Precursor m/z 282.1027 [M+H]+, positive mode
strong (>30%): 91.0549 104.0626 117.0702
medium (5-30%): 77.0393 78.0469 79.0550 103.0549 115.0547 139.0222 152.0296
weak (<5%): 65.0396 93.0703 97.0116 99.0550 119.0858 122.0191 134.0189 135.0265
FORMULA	C11H15N5O2S
PRECURSOR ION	C11H16N5O2S+
FRAGMENTS	117.0702 C9H9+, 104.0626 C8H8+, 103.0549 C8H7+, 91.0549 C7H7+, 77.0393 C6H5+
DIAGNOSTIC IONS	91.0549 = benzyl/tropylium, 77.0393 = phenyl
SMILES	CC(C)c1ccc(S(=O)(=O)Nc2nnn(C)n2)cc1
INSTRUMENT	Bruker timsTOF Pro 2
COLLISION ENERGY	60 eV
CCS	166.6
